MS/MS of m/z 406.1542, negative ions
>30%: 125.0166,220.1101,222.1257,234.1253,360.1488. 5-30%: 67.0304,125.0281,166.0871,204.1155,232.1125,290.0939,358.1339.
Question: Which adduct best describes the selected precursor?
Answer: [M+HCOO]-
Question: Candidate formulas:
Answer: C19H24ClN3O2 (+0.8 ppm), C15H17F2N9 (-4.2 ppm), C16H24FNO7 (+6.4 ppm), C15H19F4N5O (+9.5 ppm); 66 CHNOPSFCl formulas within 10 ppm
Question: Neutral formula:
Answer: C19H24ClN3O2
Question: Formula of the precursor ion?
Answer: C20H25ClN3O4-
Question: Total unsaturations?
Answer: 9
Question: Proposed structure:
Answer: O=C(CCCc1ccccc1Cl)NC1CC(Cn2cccn2)CC1O
Question: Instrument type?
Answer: Bruker timsTOF Pro 2
Question: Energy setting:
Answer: 40 eV
Question: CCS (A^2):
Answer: 198.9
